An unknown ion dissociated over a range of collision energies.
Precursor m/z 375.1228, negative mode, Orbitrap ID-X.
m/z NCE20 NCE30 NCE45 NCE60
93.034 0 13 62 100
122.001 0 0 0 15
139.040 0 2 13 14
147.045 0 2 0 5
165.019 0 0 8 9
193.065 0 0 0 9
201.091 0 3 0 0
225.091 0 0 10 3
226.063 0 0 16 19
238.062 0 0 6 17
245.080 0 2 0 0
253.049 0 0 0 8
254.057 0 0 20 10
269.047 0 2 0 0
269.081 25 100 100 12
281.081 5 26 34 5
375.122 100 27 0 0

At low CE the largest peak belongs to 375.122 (C23H19O5-); by high CE, 93.034 (C6H5O-) is largest.
ADDUCT: [M-H]-
FORMULA: C23H20O5
CLASS: Diarylheptanoids / Linear diarylheptanoids
SMILES: c1(O)c(Cc2ccccc2O)c(O)cc(OC)c1C(=O)C=Cc1ccccc1
